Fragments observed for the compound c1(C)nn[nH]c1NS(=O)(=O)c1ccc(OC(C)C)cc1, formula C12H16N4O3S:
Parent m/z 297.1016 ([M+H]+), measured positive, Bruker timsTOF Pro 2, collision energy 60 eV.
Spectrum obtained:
above 30% of base peak: 85.0113, 113.0062 [C5H5OS+], 141.0009 [C6H5O2S+]
5-30%: 93.0339 [C6H5O+], 94.0415, 98.0591, 109.0289, 123.9982
Collision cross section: 174.9
